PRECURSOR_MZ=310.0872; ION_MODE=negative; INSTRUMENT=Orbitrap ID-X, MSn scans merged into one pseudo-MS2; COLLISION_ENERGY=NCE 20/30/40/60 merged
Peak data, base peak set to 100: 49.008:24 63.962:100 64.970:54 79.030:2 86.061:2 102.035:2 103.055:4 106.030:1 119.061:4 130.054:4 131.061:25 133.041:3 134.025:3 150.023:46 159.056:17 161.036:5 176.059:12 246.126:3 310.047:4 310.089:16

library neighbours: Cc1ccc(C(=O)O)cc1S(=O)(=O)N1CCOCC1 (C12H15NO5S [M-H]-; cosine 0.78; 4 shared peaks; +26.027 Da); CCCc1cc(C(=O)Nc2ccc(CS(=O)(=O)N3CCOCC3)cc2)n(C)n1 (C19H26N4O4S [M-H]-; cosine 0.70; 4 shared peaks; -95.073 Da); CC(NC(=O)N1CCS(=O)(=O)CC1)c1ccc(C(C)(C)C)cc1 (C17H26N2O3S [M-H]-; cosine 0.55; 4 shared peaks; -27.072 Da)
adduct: [M-H]-
formula: C13H17N3O4S
smiles: Cc1[nH]nc(-c2ccc(S(=O)(=O)N3CCOCC3)o2)c1C
name: 4-{[5-(3,4-DIMETHYL-1H-PYRAZOL-5-YL)FURAN-2-YL]SULFONYL}MORPHOLINE
